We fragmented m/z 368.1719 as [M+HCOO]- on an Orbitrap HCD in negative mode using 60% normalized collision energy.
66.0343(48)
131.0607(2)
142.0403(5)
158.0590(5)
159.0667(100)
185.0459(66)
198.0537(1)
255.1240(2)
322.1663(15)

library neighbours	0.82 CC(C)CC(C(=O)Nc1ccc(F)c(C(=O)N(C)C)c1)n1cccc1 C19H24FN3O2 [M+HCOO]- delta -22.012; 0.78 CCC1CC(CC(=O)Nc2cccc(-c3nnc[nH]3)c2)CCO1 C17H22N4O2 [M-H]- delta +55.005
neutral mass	323.1746
formula	C18H21N5O
fragments	322.1663 C18H20N5O-, 185.0459 C9H5N4O-, 159.0667 C8H7N4-, 142.0403 C8H4N3-, 66.0343 C4H4N-
smiles	CC(C)CC(C(=O)Nc1cccc(-c2ncn[nH]2)c1)n1cccc1
